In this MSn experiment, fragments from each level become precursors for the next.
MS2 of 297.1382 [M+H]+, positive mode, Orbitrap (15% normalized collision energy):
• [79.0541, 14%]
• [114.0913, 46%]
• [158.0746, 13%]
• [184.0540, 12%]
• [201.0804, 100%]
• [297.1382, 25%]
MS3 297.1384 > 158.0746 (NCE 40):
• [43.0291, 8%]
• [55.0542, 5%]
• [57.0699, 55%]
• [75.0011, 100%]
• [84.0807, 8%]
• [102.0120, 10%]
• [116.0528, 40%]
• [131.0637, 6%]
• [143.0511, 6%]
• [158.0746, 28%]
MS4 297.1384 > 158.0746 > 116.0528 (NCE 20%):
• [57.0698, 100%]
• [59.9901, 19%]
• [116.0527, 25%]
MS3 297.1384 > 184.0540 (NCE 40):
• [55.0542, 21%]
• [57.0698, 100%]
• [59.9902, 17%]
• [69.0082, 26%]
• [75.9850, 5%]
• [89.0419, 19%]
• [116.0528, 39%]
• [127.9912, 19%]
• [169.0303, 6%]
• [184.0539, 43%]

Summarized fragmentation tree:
C13H21N4O2S+ -(C7H9NO2)-> C6H12N3S+ -(CH2N2)-> C5H10NS+
C13H21N4O2S+ -(C6H11NO)-> C7H10N3OS+
Formula	C13H20N4O2S
Smiles	C1=CC(NC(=O)Nc2nc(C(C)(C)C)ns2)CC1CO
